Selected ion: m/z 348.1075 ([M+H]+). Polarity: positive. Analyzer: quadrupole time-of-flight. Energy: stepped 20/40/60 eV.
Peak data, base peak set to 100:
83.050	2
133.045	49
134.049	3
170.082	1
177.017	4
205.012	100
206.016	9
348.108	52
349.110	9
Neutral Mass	347.0991
Precursor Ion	C18H19FNO3S+
Fragments	205.012 C11H6FOS+; 177.017 C10H6FS+
Formula	C18H18FNO3S
Rdbe	10
Groups	amide; benzene ring; morpholine; thiophene; aryl fluoride
Smiles	O=C(c1ccc(-c2ccc(F)cc2)s1)N1CCOCC12CCOC2
Name	6-[5-(4-fluorophenyl)thiophene-2-carbonyl]-2,9-dioxa-6-azaspiro[4.5]decane
